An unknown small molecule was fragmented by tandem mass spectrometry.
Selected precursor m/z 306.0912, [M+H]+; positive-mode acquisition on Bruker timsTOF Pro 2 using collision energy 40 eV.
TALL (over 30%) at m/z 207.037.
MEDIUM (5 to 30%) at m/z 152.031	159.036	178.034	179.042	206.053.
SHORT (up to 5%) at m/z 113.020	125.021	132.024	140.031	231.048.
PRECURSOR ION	C12H10F2N7O+
FORMULA	C12H9F2N7O
GROUPS	amide, benzene ring, pyrazole, aryl fluoride
SMILES	O=C(NCc1nnn[nH]1)c1ccn(-c2ccc(F)cc2F)n1
